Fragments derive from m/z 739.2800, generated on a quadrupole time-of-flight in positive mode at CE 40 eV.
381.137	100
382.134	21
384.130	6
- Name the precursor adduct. [2M+Na]+
- What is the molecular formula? C18H22N4O2S
- What's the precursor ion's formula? C36H44N8NaO4S2+
